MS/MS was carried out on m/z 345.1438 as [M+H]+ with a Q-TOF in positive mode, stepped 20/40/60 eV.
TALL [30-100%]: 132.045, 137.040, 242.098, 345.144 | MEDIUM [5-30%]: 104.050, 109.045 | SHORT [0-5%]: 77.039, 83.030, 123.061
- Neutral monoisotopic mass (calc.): 344.1359
- Formula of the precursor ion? C19H22FN2OS+
- Are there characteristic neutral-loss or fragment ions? 109.045 = fluorobenzyl
- Elemental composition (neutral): C19H21FN2OS
- Index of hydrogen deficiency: 10
- Functional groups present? amide; tertiary amine; thioether; benzene ring; aryl fluoride
- Propose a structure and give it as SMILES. Cc1cccc(C(=O)Nc2ccccc2CN2CCSCC2)c1F
- Proper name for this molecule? 2-fluoro-3-methyl-N-{2-[(thiomorpholin-4-yl)methyl]phenyl}benzamide
